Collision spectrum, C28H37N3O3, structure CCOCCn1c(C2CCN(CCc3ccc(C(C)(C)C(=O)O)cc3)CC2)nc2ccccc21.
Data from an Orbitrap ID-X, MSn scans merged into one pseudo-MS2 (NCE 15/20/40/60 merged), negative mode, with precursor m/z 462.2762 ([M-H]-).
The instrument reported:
372.243 100 C25H30N3-
346.227 59 C23H28N3-
462.275 53 C28H36N3O3-
200.119 42 C12H14N3-
226.134 24 C14H16N3-
143.061 15 C9H7N2-
